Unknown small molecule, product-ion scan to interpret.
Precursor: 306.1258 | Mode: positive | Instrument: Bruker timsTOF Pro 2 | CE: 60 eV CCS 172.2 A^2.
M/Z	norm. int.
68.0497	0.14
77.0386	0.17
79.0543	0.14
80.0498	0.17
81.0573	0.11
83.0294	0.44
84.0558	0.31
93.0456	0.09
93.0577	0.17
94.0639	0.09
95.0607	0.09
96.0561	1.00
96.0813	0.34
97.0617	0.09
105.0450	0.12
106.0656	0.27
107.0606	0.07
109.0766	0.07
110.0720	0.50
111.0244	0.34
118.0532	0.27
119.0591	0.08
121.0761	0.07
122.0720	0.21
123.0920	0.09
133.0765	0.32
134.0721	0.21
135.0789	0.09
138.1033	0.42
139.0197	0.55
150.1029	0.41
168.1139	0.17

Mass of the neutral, [M+H]+ basis: 306.1258 - 1.0073 = 305.1185 Da
Accurate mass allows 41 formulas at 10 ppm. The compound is C15H16FN3O3 (+3.1 ppm, 9 rings plus double bonds).
Proposed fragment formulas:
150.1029 C8H12N3+, loss of C7H5FO3
139.0197 C7H4FO2+, loss of C8H13N3O
111.0244 C6H4FO+, loss of C9H13N3O2
96.0561 C4H6N3+, loss of C11H11FO3
83.0294 C5H4F+, loss of C10H13N3O3
Which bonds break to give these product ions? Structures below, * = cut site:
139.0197 *C(=O)c1cc(F)ccc1O
111.0244 *c1cc(F)ccc1O
The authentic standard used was 5-fluoro-2-hydroxy-N-[5-(oxan-4-yl)-1H-pyrazol-3-yl]benzamide, C15H16FN3O3, SMILES O=C(Nc1cc(C2CCOCC2)[nH]n1)c1cc(F)ccc1O.
